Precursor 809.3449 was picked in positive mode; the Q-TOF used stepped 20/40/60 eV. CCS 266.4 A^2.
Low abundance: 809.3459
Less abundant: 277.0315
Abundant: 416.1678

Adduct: [2M+Na]+
Formula: C19H22F3N5O
Precursor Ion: C38H44F6N10NaO2+
Rdbe: 10
